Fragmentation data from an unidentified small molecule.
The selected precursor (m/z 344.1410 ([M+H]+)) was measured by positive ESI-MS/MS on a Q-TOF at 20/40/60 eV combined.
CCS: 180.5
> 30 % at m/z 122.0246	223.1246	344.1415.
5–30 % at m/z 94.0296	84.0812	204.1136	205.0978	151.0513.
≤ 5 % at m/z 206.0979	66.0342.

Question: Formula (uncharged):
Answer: C18H18FN3O3
Question: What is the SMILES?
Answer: O=C(NC1CCN(C(=O)c2cccnc2O)CC1)c1ccc(F)cc1
